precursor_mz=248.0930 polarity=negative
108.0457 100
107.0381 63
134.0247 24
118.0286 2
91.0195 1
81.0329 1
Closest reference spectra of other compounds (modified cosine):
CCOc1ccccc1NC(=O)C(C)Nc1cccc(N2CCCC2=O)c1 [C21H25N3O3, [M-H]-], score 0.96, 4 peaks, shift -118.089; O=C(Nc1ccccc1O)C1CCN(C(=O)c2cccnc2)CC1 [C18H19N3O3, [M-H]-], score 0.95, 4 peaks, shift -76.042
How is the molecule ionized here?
[M-H]-
Neutral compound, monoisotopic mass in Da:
249.1001
Formula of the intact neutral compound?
C13H15NO4
For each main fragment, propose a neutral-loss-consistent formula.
134.0247 C7H4NO2-, 108.0457 C6H6NO-, 107.0381 C6H5NO-
Identify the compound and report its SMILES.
CCOc1ccccc1N1CC(C(=O)O)CC1=O
Compound:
1-(2-ethoxyphenyl)-5-oxopyrrolidine-3-carboxylic acid
MS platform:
Bruker timsTOF Pro 2
Which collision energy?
60 eV
Collision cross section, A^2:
159.2
